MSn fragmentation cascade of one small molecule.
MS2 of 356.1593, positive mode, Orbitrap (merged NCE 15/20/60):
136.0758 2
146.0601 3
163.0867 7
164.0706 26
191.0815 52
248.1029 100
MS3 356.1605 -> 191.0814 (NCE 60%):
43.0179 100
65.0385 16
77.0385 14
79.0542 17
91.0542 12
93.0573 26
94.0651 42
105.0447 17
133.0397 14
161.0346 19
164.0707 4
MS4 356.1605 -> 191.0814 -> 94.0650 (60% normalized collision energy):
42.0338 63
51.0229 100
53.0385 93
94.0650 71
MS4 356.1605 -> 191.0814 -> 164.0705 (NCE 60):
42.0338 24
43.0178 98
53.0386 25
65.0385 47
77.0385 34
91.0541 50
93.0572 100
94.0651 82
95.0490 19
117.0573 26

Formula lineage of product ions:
C19H22N3O4+ -(C9H11NO2)-> C10H11N2O2+ -(C4H3NO2)-> C6H8N+
C19H22N3O4+ -(C9H11NO2)-> C10H11N2O2+ -(CHN)-> C9H10NO2+
Question: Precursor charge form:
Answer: [M+H]+
Question: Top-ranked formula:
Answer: C19H21N3O4
Question: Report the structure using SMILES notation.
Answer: COc1ccc(C2=C(C(C)=O)C(C)Nc3c2c(=O)n(C)c(=O)n3C)cc1
